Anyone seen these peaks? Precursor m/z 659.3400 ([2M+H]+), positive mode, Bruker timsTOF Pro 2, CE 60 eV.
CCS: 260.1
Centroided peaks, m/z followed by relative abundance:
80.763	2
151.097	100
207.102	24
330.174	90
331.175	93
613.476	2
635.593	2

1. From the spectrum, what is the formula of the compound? C17H20FN5O
2. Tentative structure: Cc1nnc2n1CC(C(=O)N1CCc3c(F)cccc3C1)N(C)C2
